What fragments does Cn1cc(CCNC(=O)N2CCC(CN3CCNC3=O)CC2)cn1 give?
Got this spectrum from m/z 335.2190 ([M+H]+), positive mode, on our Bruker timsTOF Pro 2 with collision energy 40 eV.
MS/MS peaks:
strong (>30%): 99.0558 210.1244
medium (5-30%): 87.0560 98.0970 167.1186 184.1453
weak (<5%): 109.0768 124.0766
CCS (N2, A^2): 170.1
